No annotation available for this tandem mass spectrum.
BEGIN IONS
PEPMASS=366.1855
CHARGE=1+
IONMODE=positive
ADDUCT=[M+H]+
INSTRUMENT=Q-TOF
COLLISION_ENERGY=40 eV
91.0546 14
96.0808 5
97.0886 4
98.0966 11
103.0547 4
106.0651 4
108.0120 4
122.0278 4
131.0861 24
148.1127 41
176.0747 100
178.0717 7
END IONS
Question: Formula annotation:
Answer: C18H27N3O3S
Question: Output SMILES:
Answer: CS(=O)(=O)N1CCC(CNC(=O)NCC2(c3ccccc3)CC2)CC1
Question: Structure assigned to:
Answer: 1-[(1-methanesulfonylpiperidin-4-yl)methyl]-3-[(1-phenylcyclopropyl)methyl]urea
